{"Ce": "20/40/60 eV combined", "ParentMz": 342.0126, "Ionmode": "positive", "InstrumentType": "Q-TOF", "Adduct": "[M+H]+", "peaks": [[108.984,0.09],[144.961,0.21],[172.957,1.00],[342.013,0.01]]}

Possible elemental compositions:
C9H10F2N3O5PS (+1.9 ppm), C15H13Cl2NO2S (+2.7 ppm), C10H13ClNO8P (-4.1 ppm), C7H17Cl2N3O4S2 (+4.6 ppm), C9H8ClN9S2 (+6.0 ppm); 110 CHNOPSFCl formulas within 10 ppm
Formula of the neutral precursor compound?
C15H13Cl2NO2S
Determine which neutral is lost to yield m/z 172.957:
C8H11NOS
Functional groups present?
amide; methoxy; thioether; benzene ring; aryl chloride
Structure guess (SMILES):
COc1cc(SC)ccc1NC(=O)c1c(Cl)cccc1Cl
